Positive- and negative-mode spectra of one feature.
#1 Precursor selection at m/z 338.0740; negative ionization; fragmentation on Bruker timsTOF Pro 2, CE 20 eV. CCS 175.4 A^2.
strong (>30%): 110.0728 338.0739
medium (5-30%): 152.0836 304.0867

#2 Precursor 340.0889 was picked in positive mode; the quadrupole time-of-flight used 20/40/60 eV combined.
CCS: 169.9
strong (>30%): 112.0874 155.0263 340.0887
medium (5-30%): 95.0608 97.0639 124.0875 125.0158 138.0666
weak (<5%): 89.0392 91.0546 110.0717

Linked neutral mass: 339.0813 from 338.0740 as [M-H]-; 339.0816 from 340.0889 as [M+H]+
Q: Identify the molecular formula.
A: C15H18ClN3O2S
Q: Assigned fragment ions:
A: from the [M+H]+ precursor, 155.0263 C8H8ClO+, 138.0666 C6H8N3O+, 125.0158 C7H6Cl+, 124.0875 C6H10N3+, 112.0874 C5H10N3+
Q: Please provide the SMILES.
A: COc1ccc(Cl)c(CSCC(=O)Nc2cc(C)nn2C)c1
